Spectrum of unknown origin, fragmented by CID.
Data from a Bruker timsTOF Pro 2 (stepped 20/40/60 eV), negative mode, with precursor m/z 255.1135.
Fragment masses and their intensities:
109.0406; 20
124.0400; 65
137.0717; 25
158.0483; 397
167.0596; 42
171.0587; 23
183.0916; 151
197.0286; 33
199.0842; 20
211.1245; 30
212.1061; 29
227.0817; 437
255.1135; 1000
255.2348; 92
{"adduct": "[M-H]-", "formula": "C15H16N2O2", "smiles": "CC1(C(=O)Nc2nc(-c3ccccc3)co2)CCC1"}
